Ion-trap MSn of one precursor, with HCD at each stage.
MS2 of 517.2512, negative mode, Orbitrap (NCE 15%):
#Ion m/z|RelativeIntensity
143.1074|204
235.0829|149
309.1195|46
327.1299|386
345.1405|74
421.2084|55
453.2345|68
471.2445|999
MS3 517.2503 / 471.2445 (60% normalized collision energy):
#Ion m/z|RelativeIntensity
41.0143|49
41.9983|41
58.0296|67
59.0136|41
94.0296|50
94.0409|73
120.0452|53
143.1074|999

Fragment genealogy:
C22H37N4O10-, minus CH2O2 gives C21H35N4O8-
{"adduct": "[M+HCOO]-", "formula": "C21H36N4O8", "class": "Fatty Acyls / Fatty acid esters", "smiles": "CCCCCCCC(=O)OCC(O)C(OC)C1OC(C(=O)O)=CC(N=C(N)N)C1NC(C)=O", "name": "Laninamivir octanoate"}
